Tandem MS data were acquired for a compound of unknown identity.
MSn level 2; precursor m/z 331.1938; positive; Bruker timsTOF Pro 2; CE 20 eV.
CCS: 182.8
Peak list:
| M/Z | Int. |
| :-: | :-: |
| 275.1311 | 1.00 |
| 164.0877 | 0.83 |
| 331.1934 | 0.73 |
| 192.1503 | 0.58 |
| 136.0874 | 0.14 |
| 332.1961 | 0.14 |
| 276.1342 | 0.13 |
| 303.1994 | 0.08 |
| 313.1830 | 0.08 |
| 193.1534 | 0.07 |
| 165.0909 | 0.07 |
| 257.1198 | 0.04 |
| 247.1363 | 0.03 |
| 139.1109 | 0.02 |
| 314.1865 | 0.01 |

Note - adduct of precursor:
[M+H]+
Mass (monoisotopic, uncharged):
330.1856
Calculated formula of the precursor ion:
C18H24FN4O+
Peak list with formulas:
313.1830 C18H22FN4+, 303.1994 C17H24FN4+, 275.1311 C14H16FN4O+, 164.0877 C10H11FN+, 136.0874 C7H10N3+
Write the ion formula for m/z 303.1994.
C17H24FN4+
Formula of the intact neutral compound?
C18H23FN4O
What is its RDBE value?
9
Assigned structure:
CC(C)(C)n1cc(NC2CCCN(c3ccccc3F)C2=O)cn1
